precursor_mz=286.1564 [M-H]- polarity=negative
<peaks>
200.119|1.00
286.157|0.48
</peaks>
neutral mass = 287.1634
formula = C16H21N3O2
fragments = 200.119 C12H14N3-
name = 2-hydroxy-2-methyl-N-[3-(2,4,5-trimethylphenyl)-1H-pyrazol-5-yl]propanamide
smiles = Cc1cc(C)c(-c2cc(NC(=O)C(C)(C)O)[nH]n2)cc1C
instrument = Bruker timsTOF Pro 2
collision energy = 20/40/60 eV combined
ccs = 179.5
